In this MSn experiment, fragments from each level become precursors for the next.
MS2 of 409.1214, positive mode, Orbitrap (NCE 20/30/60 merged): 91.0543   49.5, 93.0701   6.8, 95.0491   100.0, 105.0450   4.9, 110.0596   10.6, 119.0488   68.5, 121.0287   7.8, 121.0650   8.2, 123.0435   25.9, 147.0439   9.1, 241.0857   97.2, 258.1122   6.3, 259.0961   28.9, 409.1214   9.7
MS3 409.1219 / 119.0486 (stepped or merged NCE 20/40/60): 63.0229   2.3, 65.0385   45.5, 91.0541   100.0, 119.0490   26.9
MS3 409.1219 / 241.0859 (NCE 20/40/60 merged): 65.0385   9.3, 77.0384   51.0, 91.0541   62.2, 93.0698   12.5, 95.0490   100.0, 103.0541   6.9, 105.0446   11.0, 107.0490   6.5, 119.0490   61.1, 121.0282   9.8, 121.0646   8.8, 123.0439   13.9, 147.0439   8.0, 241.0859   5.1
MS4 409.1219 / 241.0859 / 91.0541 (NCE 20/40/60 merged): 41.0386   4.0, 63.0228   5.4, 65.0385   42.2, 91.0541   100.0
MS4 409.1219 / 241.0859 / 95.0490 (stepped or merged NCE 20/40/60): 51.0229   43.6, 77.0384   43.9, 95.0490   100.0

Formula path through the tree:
C22H21N2O4S+, minus C14H14N2O3S gives C8H7O+
C22H21N2O4S+, minus C7H8N2OS gives C15H13O3+, minus C8H6O3 gives C7H7+
C22H21N2O4S+, minus C7H8N2OS gives C15H13O3+, minus C9H6O2 gives C6H7O+
- Note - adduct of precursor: [M+H]+
- Formula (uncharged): C22H20N2O4S
- Common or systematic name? N-[(2-hydroxyphenyl)carbamothioyl]-2-(2-phenoxyethoxy)benzamide
- Predicted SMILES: O=C(NC(=S)Nc1ccccc1O)c1ccccc1OCCOc1ccccc1
